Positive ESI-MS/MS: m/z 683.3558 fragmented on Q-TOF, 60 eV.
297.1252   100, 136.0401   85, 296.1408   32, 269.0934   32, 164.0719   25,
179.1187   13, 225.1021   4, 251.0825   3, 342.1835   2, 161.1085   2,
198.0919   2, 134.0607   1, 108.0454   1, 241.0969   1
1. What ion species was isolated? [2M+H]+
2. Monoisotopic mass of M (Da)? 341.1739
3. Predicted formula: C19H23N3O3
4. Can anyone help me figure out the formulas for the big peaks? 297.1252 C17H17N2O3+; 296.1408 C17H18N3O2+; 136.0401 C7H6NO2+
5. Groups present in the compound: amide; benzene ring; pyridine
6. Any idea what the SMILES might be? CCNC(=O)c1ccc(C)c(NC(=O)c2ccc(C)nc2OCC)c1
